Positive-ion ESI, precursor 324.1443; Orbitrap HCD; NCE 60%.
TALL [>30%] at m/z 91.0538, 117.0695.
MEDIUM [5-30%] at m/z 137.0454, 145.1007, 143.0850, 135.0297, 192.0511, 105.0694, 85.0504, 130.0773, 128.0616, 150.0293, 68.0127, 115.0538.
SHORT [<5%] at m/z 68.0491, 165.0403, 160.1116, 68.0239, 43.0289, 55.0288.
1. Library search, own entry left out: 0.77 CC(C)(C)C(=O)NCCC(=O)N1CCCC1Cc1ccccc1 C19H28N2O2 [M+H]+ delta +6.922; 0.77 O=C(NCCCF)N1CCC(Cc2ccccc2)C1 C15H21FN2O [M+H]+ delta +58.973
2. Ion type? [M+H]+
3. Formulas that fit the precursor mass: C14H23F2NO3S (+1.1 ppm), C9H18F5N5O2 (-3.2 ppm), C17H17N5O2 (-3.7 ppm); 18 CHNOPSFCl formulas within 5 ppm
4. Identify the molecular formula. C17H17N5O2
5. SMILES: O=C(c1cc(=O)n2[nH]cnc2n1)N1CCC(Cc2ccccc2)C1
